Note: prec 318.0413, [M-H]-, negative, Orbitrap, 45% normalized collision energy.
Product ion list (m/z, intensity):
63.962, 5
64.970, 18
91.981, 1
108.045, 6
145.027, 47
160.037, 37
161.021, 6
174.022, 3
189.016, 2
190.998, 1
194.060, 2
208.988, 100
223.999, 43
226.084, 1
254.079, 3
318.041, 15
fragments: 145.027 C7H4F3-, 108.045 C6H6NO-, 64.970 HO2S-
formula: C13H12F3NO3S
smiles: O=S(=O)(NCCc1ccoc1)c1cccc(C(F)(F)F)c1
